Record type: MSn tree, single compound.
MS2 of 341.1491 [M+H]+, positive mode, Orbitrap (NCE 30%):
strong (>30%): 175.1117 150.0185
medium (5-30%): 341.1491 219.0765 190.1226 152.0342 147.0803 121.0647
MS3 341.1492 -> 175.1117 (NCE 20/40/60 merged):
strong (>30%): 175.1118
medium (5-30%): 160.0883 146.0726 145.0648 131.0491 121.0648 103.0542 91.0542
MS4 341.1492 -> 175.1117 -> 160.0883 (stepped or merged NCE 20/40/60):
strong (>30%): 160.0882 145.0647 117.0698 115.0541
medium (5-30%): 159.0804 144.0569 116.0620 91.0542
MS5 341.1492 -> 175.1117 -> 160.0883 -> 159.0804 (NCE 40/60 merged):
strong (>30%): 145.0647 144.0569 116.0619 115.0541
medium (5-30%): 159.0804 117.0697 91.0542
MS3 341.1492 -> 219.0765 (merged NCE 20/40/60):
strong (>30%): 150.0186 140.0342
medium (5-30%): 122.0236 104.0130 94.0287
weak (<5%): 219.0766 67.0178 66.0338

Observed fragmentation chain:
C19H21N2O4+ -(C7H6N2O3)-> C12H15O+ -(CH3)-> C11H12O+ -(H)-> C11H11O+
C19H21N2O4+ -(C8H10O)-> C11H11N2O3+
Q: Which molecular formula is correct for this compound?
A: C19H20N2O4
Q: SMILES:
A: OC(=O)c1cncc(C(=O)N2CCCC2Cc2cccc(OC)c2)c1
